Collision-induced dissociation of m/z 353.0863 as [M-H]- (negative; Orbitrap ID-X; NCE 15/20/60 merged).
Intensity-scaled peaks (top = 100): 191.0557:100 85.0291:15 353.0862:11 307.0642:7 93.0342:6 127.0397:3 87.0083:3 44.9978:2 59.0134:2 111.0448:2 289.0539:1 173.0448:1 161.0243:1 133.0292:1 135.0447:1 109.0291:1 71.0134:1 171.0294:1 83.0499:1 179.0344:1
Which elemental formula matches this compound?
C16H18O9
Structural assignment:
O=C(C=Cc1ccc(O)c(O)c1)OC1CC(O)(C(=O)O)CC(O)C1O
